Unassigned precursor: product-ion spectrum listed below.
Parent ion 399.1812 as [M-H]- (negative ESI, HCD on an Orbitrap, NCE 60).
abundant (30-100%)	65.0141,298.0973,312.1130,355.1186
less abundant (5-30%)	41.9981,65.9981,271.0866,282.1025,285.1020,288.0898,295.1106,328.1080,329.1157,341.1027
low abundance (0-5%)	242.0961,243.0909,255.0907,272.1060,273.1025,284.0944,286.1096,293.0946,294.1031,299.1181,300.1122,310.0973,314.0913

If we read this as [M-H]-, the neutral should be 399.1812 + 1.0073 = 400.1885 Da.
Mass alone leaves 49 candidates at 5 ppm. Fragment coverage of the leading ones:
C16H28N6O4S -2.0 ppm, 100%
C16H25F5N4O2 -3.2 ppm, 98%
C24H24N4O2 -3.6 ppm, 100%
Fragment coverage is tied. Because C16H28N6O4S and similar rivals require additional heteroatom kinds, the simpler C24H24N4O2 is chosen (-3.6 ppm; RDBE 15).
Observed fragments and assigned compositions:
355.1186 C21H15N4O2-, loss of C3H8
328.1080 C20H14N3O2-, loss of C4H9N
312.1130 C20H14N3O-, loss of C4H9NO
285.1020 C19H13N2O-, loss of C5H10N2O
282.1025 C19H12N3-, loss of C5H11NO2
271.0866 C18H11N2O-, loss of C6H12N2O
65.0141 C3HN2-, loss of C21H22N2O2
Pieces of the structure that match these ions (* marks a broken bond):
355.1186 *C1(c2cc(CO)cc(-c3ccccc3)c2)C(C#N)=C(N)Oc2n[nH]c(C)c21
328.1080 *C1=C(N)Oc2n[nH]c(C)c2C1(*)c1cc(CO)cc(-c2ccccc2)c1
65.0141 *C(N)=C(*)C#N
We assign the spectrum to SHIN1, formula C24H24N4O2, SMILES c1cccc(-c2cc(CO)cc(C3(C(C)C)C(C#N)=C(N)Oc4n[nH]c(C)c43)c2)c1.
